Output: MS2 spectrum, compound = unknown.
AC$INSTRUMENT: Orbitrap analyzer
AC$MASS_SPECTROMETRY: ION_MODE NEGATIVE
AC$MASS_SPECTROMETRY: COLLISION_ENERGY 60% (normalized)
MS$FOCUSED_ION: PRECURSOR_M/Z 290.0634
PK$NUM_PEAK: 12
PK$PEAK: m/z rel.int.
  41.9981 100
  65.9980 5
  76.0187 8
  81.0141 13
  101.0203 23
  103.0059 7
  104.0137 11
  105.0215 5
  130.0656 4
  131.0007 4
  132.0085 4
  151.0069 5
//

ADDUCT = [M-H]-
FORMULA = C12H12F3NO4
SMILES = Cc1occ(C(F)(F)F)c1C(=O)NCC1(C(=O)O)CC1
